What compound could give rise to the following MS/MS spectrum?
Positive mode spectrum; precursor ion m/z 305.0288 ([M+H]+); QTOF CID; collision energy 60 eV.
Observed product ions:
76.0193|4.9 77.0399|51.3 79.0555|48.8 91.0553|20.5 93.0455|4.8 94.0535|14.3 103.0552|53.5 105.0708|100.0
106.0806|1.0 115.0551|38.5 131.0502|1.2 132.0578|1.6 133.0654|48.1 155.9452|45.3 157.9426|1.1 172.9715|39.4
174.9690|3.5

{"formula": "C14H13BrN2O", "smiles": "OC1Cc2ccccc2C1Nc1ccc(Br)cn1", "name": "(1R,2S)-1-[(5-bromopyridin-2-yl)amino]-2,3-dihydro-1H-inden-2-ol"}
